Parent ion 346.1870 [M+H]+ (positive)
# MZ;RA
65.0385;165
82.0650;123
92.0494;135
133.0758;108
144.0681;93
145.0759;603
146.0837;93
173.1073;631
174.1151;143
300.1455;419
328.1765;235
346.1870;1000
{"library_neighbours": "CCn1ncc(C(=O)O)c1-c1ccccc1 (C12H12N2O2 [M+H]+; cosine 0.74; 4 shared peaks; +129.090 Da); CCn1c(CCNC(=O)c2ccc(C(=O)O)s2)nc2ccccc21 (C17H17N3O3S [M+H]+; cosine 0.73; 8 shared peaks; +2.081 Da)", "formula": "C17H23N5O3", "neutral_losses": "H2O (water) to 328.1765", "smiles": "COc1cc(OC)nc(NCc2ccnc(N3CCCC(O)C3)c2)n1", "instrument": "Orbitrap ID-X, MSn scans merged into one pseudo-MS2", "collision_energy": "merged NCE 20/40/45/60"}
